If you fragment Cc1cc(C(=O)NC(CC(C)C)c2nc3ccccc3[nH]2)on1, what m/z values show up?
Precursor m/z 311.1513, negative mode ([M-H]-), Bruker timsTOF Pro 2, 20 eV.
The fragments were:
ABUNDANT, over 30%: 185.108 [C12H13N2-], 228.114 [C13H14N3O-], 311.152 [C17H19N4O2-]
LESS ABUNDANT, 5 to 30%: 125.036 [C5H5N2O2-]
LOW ABUNDANCE, up to 5%: 200.119 [C12H14N3-]
CCS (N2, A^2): 181.5
